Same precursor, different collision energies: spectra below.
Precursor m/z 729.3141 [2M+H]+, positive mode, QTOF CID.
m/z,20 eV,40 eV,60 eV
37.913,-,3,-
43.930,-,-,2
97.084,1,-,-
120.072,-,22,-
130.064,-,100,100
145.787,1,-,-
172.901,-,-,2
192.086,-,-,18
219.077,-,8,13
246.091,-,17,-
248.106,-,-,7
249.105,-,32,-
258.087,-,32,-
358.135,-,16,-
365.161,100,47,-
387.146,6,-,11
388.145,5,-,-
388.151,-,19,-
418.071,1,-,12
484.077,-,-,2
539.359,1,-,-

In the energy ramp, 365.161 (C20H21N4O3+) starts as the base peak and 130.064 (C9H8N+) ends as it.
Major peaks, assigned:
365.161 C20H21N4O3+; 219.077 C11H11N2O3+; 130.064 C9H8N+
Which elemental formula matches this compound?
C20H20N4O3
Elucidated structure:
CC(=O)Nc1cc(NC(C)=O)cc(C(=O)NCc2cc3ccccc3[nH]2)c1
Molecule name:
3,5-diacetamido-N-[(1H-indol-2-yl)methyl]benzamide
